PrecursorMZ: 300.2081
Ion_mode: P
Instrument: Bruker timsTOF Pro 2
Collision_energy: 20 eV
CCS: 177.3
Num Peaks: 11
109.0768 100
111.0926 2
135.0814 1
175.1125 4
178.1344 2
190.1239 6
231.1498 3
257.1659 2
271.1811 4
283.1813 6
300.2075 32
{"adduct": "[M+H]+", "formula": "C18H25N3O", "smiles": "CCOc1ccc(C2CCCN2Cc2cc(C)nn2C)cc1", "name": "5-{[2-(4-ethoxyphenyl)pyrrolidin-1-yl]methyl}-1,3-dimethyl-1H-pyrazole"}
